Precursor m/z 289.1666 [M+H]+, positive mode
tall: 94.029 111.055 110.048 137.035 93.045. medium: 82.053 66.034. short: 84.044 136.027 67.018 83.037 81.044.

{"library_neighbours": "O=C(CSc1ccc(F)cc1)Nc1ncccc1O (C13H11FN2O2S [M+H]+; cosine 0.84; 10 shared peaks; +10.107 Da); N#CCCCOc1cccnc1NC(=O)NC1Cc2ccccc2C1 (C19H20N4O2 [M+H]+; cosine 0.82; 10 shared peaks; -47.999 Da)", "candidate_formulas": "C7H22ClFN8O (+1.4 ppm), C15H20N4O2 (+2.4 ppm), C10H20F4N4O (+6.9 ppm); 15 CHNOPSFCl formulas within 10 ppm", "formula": "C15H20N4O2", "fragments": "137.035 C6H5N2O2+, 111.055 C5H7N2O+, 110.048 C5H6N2O+, 94.029 C5H4NO+, 93.045 C5H5N2+", "groups": "nitrile, urea, pyridine", "smiles": "CC1(NC(=O)Nc2ncccc2OCCCC#N)CCC1", "instrument": "Bruker timsTOF Pro 2", "collision_energy": "60 eV", "ccs": "169.6"}
